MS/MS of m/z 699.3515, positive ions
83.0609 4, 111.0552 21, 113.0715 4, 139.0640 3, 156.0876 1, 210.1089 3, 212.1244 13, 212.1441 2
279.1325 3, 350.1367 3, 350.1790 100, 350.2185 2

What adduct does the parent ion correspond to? [2M+H]+
Deduce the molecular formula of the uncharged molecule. C17H21F2N5O
Key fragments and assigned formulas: 350.1790 C17H22F2N5O+; 212.1244 C12H16F2N+
Which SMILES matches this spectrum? c1cc(CC2(C)CCCN2C(=O)c2cn(CCN)nn2)cc(F)c1F
Instrument: Bruker timsTOF Pro 2
Which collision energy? stepped 20/40/60 eV
CCS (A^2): 252.8
